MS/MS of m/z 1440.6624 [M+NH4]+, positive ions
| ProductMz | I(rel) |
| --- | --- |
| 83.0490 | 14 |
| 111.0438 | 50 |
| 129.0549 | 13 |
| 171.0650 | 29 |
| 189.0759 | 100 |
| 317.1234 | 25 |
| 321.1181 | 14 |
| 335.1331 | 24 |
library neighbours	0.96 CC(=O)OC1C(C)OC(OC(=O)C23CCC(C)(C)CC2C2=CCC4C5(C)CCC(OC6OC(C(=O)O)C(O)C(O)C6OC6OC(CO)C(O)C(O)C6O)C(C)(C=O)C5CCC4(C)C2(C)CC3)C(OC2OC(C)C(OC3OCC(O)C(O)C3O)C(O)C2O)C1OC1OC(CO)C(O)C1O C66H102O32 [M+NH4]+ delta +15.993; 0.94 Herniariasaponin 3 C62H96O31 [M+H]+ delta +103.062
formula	C66H102O33
fragments	189.0759 C8H13O5+, 171.0650 C8H11O4+, 83.0490 C5H7O+
class	Terpene glycosides
smiles	C12(C)CCC3C(C)(C=O)C(OC4OC(C(=O)O)C(O)C(O)C4OC4OC(CO)C(O)C(O)C4O)CCC3(C)C1CC=C1C3CC(C)(C)CCC3(C(=O)OC3OC(C)C(OC(C)=O)C(OC4OC(CO)C(O)C4O)C3OC3OC(C)C(OC4OCC(O)C(O)C4O)C(O)C3O)C(O)CC12C
reported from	Gypsophila vaccaria
instrument	Orbitrap ID-X
collision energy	NCE 20
